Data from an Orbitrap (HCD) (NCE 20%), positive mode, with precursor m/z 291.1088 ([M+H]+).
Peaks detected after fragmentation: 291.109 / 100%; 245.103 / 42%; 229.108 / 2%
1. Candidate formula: C13H14N4O4
2. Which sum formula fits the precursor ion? C13H15N4O4+
3. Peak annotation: 245.103 C12H13N4O2+
4. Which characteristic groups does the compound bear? carboxylic acid, amide, alcohol, pyridine, imidazole
5. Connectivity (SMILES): CC(O)(CNC(=O)c1ccc(-n2ccnc2)nc1)C(=O)O
